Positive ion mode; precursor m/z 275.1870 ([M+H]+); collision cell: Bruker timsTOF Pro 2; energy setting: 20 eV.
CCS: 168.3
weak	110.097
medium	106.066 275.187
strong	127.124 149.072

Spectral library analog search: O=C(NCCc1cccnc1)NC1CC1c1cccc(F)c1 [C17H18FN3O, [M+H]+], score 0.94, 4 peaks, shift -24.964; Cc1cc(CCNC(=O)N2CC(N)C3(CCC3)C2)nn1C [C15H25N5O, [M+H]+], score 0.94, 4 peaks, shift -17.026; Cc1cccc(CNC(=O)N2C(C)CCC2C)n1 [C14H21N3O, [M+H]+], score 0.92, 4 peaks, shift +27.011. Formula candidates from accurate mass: C15H22N4O (+1.3 ppm), C13H27N2O2P (-4.7 ppm), C14H26O5 (+6.2 ppm); 8 CHNOPSFCl formulas within 10 ppm. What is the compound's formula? C15H22N4O. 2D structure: C(=O)(NCc1cccc(C)n1)N1CC(N)C2(CCC2)C1.
